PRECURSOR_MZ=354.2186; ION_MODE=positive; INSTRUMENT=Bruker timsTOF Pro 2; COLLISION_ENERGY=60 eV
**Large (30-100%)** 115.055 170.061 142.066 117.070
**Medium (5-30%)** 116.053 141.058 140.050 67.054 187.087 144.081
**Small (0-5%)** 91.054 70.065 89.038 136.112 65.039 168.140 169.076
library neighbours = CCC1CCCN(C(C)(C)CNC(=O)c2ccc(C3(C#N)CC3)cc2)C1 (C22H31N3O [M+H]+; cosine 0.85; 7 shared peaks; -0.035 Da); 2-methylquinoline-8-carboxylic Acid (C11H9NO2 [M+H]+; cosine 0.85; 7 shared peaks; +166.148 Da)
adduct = [M+H]+
neutral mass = 353.2103
formula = C21H27N3O2
fragments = 170.061 C11H8NO+, 142.066 C10H8N+, 141.058 C10H7N+, 117.070 C9H9+, 115.055 C9H7+
name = 4-(1-cyanocyclopropyl)-N-[(1R,2S)-2-(3-methoxypyrrolidin-1-yl)cyclopentyl]benzamide
smiles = COC1CCN(C2CCCC2NC(=O)c2ccc(C3(C#N)CC3)cc2)C1
